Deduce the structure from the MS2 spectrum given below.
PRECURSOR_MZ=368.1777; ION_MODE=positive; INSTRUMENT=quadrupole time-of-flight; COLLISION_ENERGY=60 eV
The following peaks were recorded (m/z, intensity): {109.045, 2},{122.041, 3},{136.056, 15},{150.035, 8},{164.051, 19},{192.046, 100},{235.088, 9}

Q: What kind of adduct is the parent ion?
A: [M+H]+
Q: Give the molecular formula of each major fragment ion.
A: 235.088 C12H12FN2O2+; 192.046 C10H7FNO2+; 164.051 C9H7FNO+; 150.035 C8H5FNO+; 136.056 C8H7FN+
Q: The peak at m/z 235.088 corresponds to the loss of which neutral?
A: C9H11N
Q: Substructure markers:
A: 109.045 = fluorobenzyl
Q: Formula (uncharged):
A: C21H22FN3O2
Q: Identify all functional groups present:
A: amide; lactam; aniline nitrogen; benzene ring; aryl fluoride
Q: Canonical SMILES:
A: CC1Cc2ccccc2N1CCNC(=O)c1cc2c(cc1F)NC(=O)CC2
Q: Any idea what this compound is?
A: 7-fluoro-N-[2-(2-methyl-2,3-dihydro-1H-indol-1-yl)ethyl]-2-oxo-1,2,3,4-tetrahydroquinoline-6-carboxamide
